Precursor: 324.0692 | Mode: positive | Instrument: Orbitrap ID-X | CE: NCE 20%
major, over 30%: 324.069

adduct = [M+H]+
formula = C18H13NO3S
